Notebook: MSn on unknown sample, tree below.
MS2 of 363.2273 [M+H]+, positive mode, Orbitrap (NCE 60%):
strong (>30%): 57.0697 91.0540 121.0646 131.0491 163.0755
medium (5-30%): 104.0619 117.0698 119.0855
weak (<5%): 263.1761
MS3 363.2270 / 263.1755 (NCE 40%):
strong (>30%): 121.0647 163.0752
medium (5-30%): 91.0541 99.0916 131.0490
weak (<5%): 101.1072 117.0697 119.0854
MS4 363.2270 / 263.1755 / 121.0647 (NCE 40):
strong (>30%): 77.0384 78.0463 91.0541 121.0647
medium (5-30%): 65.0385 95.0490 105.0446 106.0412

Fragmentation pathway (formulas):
C20H31N2O4+, minus C5H8O2 gives C15H23N2O2+, minus C7H14N2O gives C8H9O+
Write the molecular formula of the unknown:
C20H30N2O4
Candidate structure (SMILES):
COC(=O)Cc1ccc(CN2CCN(C(=O)OC(C)(C)C)C(C)C2)cc1
